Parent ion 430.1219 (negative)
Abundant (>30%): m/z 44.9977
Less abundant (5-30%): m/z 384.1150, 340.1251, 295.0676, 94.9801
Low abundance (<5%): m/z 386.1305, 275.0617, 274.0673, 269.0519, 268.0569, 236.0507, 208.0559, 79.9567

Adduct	[M+HCOO]-
Neutral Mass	385.1238
Formula	C20H17F2N3O3
Fragments	384.1150 C20H16F2N3O3-; 340.1251 C19H16F2N3O-; 44.9977 CHO2-
Name	Sarafloxacin
Smiles	O=C(O)c1cn(-c2ccc(F)cc2)c2cc(N3CCNCC3)c(F)cc2c1=O
Instrument	Orbitrap ID-X
Collision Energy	NCE 15/20/60 merged
